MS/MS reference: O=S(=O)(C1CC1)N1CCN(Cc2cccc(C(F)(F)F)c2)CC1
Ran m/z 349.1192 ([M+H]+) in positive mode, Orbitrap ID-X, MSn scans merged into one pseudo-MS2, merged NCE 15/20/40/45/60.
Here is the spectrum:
mass_to_charge:57.0134, height:0.02; mass_to_charge:83.0290, height:0.05; mass_to_charge:83.0602, height:0.09, annotation:C4H7N2+; mass_to_charge:84.0680, height:0.03, annotation:C4H8N2+; mass_to_charge:89.0384, height:0.02, annotation:C7H5+; mass_to_charge:99.0228, height:0.03, annotation:C8H3+; mass_to_charge:109.0447, height:0.22, annotation:C7H6F+; mass_to_charge:159.0414, height:0.82, annotation:C8H6F3+; mass_to_charge:202.0836, height:0.31, annotation:C10H11F3N+; mass_to_charge:244.1182, height:0.02; mass_to_charge:349.1188, height:1.00, annotation:C15H20F3N2O2S+
